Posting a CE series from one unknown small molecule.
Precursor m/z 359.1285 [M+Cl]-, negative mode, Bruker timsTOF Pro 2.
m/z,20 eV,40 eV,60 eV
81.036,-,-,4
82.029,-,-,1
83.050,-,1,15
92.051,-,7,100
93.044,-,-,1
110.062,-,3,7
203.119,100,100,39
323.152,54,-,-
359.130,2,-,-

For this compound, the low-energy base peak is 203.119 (C12H15N2O-) and the high-energy base peak is 92.051 (C6H6N-).
{"fragments": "323.152 C18H19N4O2-, 203.119 C12H15N2O-, 92.051 C6H6N-, 83.050 C5H7O-", "formula": "C18H20N4O2", "name": "N3-phenyl-N1-(pyridin-4-yl)piperidine-1,3-dicarboxamide", "smiles": "O=C(Nc1ccccc1)C1CCCN(C(=O)Nc2ccncc2)C1"}
